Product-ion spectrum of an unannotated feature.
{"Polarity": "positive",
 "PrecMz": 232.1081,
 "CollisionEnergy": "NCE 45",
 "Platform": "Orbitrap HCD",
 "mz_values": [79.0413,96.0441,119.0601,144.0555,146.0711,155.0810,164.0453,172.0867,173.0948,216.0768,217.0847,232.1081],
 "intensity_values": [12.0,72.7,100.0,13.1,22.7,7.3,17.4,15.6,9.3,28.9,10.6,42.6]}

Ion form [M+H]+; neutral M computed as 232.1081 - 1.0073 = 231.1008.
At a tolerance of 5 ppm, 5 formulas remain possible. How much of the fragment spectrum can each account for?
C12H13N3O2 +0.2 ppm, 100%
C9H17ClF3N +2.9 ppm, 13%
C9H14FN3O3 -4.7 ppm, 42%
Result: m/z 172.0867 explained (C10H10N3+, C12H13N3O2); not explained (C9H14FN3O3).
Best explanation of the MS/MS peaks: C12H13N3O2 (+0.2 ppm, RDBE 8).
The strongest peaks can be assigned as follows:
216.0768 C11H10N3O2+, loss of CH4
172.0867 C10H10N3+, loss of C2H4O2
146.0711 C8H8N3+, loss of C4H6O2
144.0555 C8H6N3+, loss of C4H8O2
119.0601 C7H7N2+, loss of C5H7NO2
Fragment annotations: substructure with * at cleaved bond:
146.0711 *c1cc(*)n(-c2ccncc2)n1
144.0555 *c1cc(*)n(-c2ccncc2)n1
All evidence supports C12H13N3O2 with the connectivity CC(C)c1cc(C(=O)O)nn1-c1ccncc1.
